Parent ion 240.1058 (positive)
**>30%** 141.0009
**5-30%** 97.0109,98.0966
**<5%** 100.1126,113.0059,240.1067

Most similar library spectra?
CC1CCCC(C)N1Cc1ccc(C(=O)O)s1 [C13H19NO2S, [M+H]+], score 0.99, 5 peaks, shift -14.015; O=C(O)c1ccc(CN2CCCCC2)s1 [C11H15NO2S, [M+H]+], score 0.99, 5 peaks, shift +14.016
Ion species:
[M+H]+
State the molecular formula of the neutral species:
C12H17NO2S
Which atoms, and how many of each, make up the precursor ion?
C12H18NO2S+
Key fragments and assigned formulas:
141.0009 C6H5O2S+; 98.0966 C6H12N+; 97.0109 C5H5S+
Structure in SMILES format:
CC1CCCCN1Cc1ccc(C(=O)O)s1
MS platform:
Orbitrap ID-X
Energy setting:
30% (normalized)
